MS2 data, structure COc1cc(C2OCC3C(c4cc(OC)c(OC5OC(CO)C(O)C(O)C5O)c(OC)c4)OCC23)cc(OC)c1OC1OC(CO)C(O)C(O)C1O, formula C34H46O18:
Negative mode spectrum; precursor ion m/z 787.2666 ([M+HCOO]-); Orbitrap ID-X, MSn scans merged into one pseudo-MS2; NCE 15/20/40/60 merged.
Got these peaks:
137.0240 40
151.0035 56
152.0477 26
166.0269 344
181.0503 363
387.1089 149
417.1537 999
579.2067 532
